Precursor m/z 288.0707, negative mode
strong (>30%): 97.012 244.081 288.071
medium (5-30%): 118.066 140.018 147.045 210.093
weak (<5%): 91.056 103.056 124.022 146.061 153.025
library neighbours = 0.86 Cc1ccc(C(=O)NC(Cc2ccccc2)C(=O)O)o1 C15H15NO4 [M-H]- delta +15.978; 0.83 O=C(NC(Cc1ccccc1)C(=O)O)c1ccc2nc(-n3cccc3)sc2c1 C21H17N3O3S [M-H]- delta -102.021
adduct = [M-H]-
formula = C15H15NO3S
fragments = 244.081 C14H14NOS-, 140.018 C6H6NOS-, 97.012 C5H5S-
smiles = Cc1cscc1C(=O)NC(Cc1ccccc1)C(=O)O
instrument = Bruker timsTOF Pro 2
collision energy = stepped 20/40/60 eV
ccs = 167.8
